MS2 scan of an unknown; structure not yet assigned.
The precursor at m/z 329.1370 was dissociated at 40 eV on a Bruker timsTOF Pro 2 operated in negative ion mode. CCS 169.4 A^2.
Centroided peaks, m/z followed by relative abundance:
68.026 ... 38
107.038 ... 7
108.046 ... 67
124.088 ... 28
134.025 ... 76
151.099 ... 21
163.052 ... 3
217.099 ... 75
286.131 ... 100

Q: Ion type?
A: [M-H]-
Q: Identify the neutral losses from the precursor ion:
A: CHNO (isocyanic acid) to 286.131
Q: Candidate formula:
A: C15H18N6O3
Q: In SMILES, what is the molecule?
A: c1(O)cncc(CC(=O)N2CCCC(n3cnc(C(N)=O)n3)C2)c1
